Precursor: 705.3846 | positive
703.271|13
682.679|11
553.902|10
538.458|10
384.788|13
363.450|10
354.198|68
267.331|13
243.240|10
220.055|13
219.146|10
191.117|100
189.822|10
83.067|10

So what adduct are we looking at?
[2M+H]+
Molecule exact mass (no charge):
352.1899
Assigned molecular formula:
C20H24N4O2
Peak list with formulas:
191.117 C11H15N2O+
Top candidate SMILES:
O=C(Cc1n[nH]c2c1CCCC2)NC1CCN(Cc2ccccc2)C1=O
Instrument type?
Bruker timsTOF Pro 2
Which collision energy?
60 eV
CCS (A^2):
248.4
